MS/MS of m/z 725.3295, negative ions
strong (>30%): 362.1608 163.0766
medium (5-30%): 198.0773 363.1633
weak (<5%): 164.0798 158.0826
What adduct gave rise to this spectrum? [2M-H]-
So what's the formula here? C19H25NO6
Assigned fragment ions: 362.1608 C19H24NO6-, 198.0773 C9H12NO4-, 163.0766 C10H11O2-
Any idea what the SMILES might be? CC1(C)Cc2cccc(OCC(=O)N(CC(=O)O)C3CCOCC3)c2O1
Instrument: Bruker timsTOF Pro 2
Which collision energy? stepped 20/40/60 eV
CCS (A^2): 266.9
